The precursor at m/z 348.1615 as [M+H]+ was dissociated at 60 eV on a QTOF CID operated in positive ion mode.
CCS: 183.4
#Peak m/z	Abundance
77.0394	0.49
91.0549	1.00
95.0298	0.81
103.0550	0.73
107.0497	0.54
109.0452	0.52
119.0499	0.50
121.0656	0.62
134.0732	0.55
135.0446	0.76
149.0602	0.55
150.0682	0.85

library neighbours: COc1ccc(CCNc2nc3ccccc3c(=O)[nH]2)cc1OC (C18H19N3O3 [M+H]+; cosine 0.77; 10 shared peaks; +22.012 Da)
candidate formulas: C19H22FNO4 (+2.7 ppm), C16H27Cl2N3O (+3.2 ppm), C15H21N7OS (+4.0 ppm), C9H26FN7O2S2 (-9.0 ppm); 53 CHNOPSFCl formulas within 10 ppm
formula: C19H22FNO4
name: N-[2-(3,4-dimethoxyphenyl)ethyl]-2-(4-fluorophenoxy)propanamide
smiles: COc1ccc(CCNC(=O)C(C)Oc2ccc(F)cc2)cc1OC
